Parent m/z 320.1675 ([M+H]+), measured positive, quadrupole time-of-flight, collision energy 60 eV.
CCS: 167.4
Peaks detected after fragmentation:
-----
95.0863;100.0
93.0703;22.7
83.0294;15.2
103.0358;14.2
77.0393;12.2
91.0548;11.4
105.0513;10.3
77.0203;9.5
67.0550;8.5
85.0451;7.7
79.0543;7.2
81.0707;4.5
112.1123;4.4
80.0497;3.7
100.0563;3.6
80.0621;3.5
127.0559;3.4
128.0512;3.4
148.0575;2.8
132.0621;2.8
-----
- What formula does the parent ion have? C15H24F2NO4+
- Note: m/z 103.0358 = C5H5F2+
- Going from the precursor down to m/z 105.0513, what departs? C10H17NO4
- What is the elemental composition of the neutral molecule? C15H23F2NO4
- What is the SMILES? C1CCC1(O)C(F)(F)C(=O)NC1(C(=O)OC)CCCCCC1
